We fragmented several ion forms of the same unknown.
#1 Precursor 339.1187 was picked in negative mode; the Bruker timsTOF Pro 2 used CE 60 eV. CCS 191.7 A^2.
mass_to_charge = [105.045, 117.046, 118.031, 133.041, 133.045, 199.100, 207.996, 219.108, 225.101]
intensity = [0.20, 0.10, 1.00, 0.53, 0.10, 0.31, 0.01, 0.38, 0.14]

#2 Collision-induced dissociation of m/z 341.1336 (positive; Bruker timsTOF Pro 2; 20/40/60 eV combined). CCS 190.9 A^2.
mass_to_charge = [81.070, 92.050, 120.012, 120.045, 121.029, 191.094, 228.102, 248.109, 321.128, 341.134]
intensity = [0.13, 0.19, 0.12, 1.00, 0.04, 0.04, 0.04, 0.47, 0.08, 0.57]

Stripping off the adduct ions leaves 340.1260 from 339.1187 as [M-H]-, 340.1263 from 341.1336 as [M+H]+.
Formula: C16H21FN2O3S
Fragments: from the [M+H]+ precursor, 248.109 C14H15FNO2+, 120.045 C7H6NO+, 120.012 C3H6NO2S+, 92.050 C6H6N+, 81.070 C6H9+
Smiles: CS(C)(=O)=NC(=O)c1ccc(NC(=O)C2CCC(F)CC2)cc1
